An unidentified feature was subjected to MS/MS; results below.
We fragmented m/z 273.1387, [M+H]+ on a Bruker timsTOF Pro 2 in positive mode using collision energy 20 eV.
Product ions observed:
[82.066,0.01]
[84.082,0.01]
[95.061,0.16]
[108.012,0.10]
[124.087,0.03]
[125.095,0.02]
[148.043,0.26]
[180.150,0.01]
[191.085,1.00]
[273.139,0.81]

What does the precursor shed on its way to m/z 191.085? C4H6N2. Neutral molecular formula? C11H20N4O2S. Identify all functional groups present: sulfonamide; pyrrolidine; pyrazole. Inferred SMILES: CC1CCN(S(=O)(=O)N(C)Cc2cnn(C)c2)C1. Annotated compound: N,3-dimethyl-N-[(1-methyl-1H-pyrazol-4-yl)methyl]pyrrolidine-1-sulfonamide.
